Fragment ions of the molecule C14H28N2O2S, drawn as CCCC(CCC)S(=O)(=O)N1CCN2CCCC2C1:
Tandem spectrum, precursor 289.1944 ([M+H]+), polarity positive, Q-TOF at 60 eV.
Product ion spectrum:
mass, Rel. Int.
82.0658, 437
84.0814, 922
95.0610, 235
96.0816, 655
123.0923, 507
125.1079, 999
127.1235, 358
CCS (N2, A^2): 169.8
